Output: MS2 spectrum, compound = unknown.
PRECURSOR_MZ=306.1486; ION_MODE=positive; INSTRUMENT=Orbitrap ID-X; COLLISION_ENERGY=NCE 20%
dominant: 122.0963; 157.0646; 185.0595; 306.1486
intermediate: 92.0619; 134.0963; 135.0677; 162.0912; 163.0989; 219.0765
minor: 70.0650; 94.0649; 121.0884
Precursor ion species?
[M+H]+
Formula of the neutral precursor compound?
C20H19NO2
Can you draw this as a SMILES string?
CCN(C(=O)COc1cccc2ccccc12)c1ccccc1
